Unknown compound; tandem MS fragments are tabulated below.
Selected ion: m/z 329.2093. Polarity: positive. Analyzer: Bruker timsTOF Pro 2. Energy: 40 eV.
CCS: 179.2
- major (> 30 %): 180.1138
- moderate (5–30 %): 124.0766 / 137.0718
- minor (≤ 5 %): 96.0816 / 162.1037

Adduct [M+H]+ -> M = 329.2093 - 1.0073 = 328.2020 Da
Of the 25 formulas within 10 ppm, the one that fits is C17H24N6O (+2.6 ppm, RDBE 9).
Which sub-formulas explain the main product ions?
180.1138 C9H14N3O+, loss of C8H11N3
137.0718 C7H9N2O+, loss of C10H16N4
124.0766 C7H10NO+, loss of C10H15N5
96.0816 C6H10N+, loss of C11H15N5O
Which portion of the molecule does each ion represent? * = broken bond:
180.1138 *CN1CCCC(c2nc(C)no2)C1
96.0816 *CN1CCCC(*)C1
ID: Cc1noc(C2CCCN(Cc3nnc(C4CC4)n3C3CC3)C2)n1  FORMULA: C17H24N6O
